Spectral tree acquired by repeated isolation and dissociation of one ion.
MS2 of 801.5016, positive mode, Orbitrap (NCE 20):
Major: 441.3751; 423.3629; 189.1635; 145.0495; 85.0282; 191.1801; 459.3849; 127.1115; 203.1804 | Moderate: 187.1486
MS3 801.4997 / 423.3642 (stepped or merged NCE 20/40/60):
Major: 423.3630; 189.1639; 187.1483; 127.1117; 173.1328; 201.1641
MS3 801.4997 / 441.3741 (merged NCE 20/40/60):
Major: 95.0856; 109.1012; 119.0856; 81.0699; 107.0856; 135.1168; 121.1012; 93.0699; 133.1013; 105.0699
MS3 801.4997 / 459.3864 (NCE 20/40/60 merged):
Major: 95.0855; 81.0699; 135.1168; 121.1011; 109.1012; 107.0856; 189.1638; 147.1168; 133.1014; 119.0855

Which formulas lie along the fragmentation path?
C42H73O14+, minus C12H26O13 gives C30H47O+
C42H73O14+, minus C12H24O12 gives C30H49O2+
C42H73O14+, minus C12H22O11 gives C30H51O3+
Q: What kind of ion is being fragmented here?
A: [M+H]+
Q: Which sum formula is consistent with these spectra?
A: C42H72O14
Q: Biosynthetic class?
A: Terpenoids; Triterpenoids; Cucurbitane triterpenoids
Q: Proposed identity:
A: Mogroside IIe
Q: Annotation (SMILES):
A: CC12CCC(C(C)CCC(OC3OC(CO)C(O)C(O)C3O)C(C)(C)O)C1(C)CC(O)C1(C)C3CCC(OC4OC(CO)C(O)C(O)C4O)C(C)(C)C3=CCC12
